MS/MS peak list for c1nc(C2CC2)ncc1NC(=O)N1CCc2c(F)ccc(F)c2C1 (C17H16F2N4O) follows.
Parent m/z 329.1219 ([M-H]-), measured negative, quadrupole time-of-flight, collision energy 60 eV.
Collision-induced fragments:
93.015 / 0.13 [C6H2F-]
107.062 / 0.55 [C6H7N2-]
113.021 / 0.10 [C6H3F2-]
132.057 / 0.03 [C7H6N3-]
133.065 / 0.12
134.073 / 1.00
148.057 / 0.10 [C9H7FN-]
